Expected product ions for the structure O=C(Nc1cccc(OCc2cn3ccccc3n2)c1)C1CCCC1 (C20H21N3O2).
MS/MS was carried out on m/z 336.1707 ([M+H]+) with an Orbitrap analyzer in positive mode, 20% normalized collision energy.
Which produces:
(131.0603, 50) <C8H7N2+>
(240.1133, 13) <C14H14N3O+>
(318.1602, 5) <C20H20N3O+>
(336.1706, 100) <C20H22N3O2+>
